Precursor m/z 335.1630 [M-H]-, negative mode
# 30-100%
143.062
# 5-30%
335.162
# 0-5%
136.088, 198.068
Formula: C18H20N6O
Fragments: 143.062 C9H7N2-
Smiles: O=C(NCc1nnc2n1CCCCC2)c1cc(-c2ccccc2)[nH]n1
Instrument: Bruker timsTOF Pro 2
Collision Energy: 40 eV
Ccs: 186.9
